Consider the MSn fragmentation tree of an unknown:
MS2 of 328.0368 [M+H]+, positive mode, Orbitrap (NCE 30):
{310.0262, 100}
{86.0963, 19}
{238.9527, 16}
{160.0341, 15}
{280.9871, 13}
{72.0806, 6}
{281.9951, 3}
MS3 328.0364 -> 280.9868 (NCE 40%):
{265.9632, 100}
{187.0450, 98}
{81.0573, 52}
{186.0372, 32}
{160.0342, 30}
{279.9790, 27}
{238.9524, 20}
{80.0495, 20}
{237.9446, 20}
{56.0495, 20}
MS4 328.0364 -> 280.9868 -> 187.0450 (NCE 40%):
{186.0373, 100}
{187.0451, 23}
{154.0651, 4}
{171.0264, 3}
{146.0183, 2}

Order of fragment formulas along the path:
C14H19BrNOS+ -(C2H7O)-> C12H12BrNS+
Formula	C14H18BrNOS
Smiles	CCN(CC)CC(O)c1cc2cc(Br)ccc2s1
